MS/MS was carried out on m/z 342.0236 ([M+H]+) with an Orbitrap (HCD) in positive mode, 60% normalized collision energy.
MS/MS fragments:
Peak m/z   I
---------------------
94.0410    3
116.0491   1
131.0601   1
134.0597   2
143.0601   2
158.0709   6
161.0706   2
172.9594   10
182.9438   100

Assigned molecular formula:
C16H12BrN3O
Which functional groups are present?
amide, benzene ring, pyrazole, aryl bromide
State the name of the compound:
4-bromo-N-[4-(1H-pyrazol-3-yl)phenyl]benzamide
Molecular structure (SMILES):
O=C(Nc1ccc(-c2ccn[nH]2)cc1)c1ccc(Br)cc1
